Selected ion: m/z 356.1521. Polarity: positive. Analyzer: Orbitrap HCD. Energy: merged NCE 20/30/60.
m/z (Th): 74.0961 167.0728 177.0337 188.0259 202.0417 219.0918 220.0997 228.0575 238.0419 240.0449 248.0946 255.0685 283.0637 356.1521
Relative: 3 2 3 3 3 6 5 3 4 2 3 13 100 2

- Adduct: [M+H]+
- What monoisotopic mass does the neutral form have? 355.1451
- Best-matching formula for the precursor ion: C20H23ClN3O+
- For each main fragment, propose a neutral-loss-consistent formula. 283.0637 C16H12ClN2O+, 255.0685 C15H12ClN2+, 219.0918 C15H11N2+
- What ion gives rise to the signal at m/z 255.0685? C15H12ClN2+
- Mass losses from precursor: C4H11N (diethylamine) to 283.0637
- What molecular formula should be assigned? C20H22ClN3O
- Rings/DBs: 11
- Assigned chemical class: Quinolines and derivatives / Aminoquinolines and derivatives
- Functional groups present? phenol, tertiary amine, aniline nitrogen, benzene ring, pyridine, aryl chloride
- Common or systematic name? amodiaquine
- Enter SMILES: CCN(CC)Cc1cc(Nc2ccnc3cc(Cl)ccc23)ccc1O
